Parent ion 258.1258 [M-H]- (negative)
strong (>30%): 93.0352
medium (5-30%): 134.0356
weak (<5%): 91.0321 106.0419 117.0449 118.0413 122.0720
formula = C14H17N3O2
groups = amide; benzene ring; pyrazole
smiles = CC(C)c1c[nH]nc1NC(=O)COc1ccccc1
instrument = Bruker timsTOF Pro 2
collision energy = 60 eV
ccs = 162.6
